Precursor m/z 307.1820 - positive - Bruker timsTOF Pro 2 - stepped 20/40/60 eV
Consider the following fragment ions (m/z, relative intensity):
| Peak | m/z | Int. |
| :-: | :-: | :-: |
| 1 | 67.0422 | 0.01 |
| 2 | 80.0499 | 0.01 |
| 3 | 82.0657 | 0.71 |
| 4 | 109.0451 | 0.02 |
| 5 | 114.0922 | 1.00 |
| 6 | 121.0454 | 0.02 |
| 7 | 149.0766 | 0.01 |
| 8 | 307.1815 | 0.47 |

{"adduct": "[M+H]+", "neutral_mass": "306.1744", "precursor_ion": "C17H24FN2O2+", "fragments": "114.0922 C6H12NO+, 82.0657 C5H8N+", "formula": "C17H23FN2O2", "rdbe": "7", "groups": "amide, methoxy, tertiary amine, benzene ring, pyrrolidine, aryl fluoride", "smiles": "COC1CC(C(=O)NCC2(c3ccc(F)cc3)CC2)N(C)C1"}
